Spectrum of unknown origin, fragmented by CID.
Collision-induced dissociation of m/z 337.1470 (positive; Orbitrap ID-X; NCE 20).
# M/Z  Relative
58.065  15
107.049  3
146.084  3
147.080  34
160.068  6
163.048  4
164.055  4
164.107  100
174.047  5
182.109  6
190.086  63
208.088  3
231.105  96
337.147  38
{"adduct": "[M+H]+", "formula": "C16H18F2N4O2", "smiles": "c1cccc2c1OCC(C)N(C(=O)Nc1ccn(CC(F)F)n1)C2", "name": "N-[1-(2,2-difluoroethyl)-1H-pyrazol-3-yl]-3-methyl-2,3,4,5-tetrahydro-1,4-benzoxazepine-4-carboxamide"}
